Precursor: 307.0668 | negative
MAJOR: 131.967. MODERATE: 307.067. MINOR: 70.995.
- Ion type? [M-H]-
- Formula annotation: C15H17ClN2OS
- What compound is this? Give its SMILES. Cc1nc(Cl)sc1C(=O)Nc1ccc(C(C)(C)C)cc1
- Which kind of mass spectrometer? Orbitrap ID-X
- CE: 30% (normalized)
